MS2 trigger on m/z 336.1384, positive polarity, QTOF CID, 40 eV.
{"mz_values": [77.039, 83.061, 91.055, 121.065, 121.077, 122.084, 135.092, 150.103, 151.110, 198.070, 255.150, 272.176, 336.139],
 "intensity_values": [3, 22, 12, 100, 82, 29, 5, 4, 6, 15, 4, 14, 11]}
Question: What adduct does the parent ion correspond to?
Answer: [M+H]+
Question: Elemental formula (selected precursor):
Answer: C16H22N3O3S+
Question: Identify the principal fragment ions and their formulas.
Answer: 198.070 C8H12N3OS+; 122.084 C7H10N2+; 121.077 C7H9N2+; 121.065 C8H9O+; 83.061 C4H7N2+
Question: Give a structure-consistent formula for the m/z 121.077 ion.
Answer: C7H9N2+
Question: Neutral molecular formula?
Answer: C16H21N3O3S
Question: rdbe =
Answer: 8
Question: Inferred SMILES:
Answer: C1CC(CNS(=O)(=O)Cc2cccc(OC)c2)Cc2nccn21
Question: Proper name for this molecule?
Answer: N-({5H,6H,7H,8H-imidazo[1,2-a]pyridin-7-yl}methyl)-1-(3-methoxyphenyl)methanesulfonamide
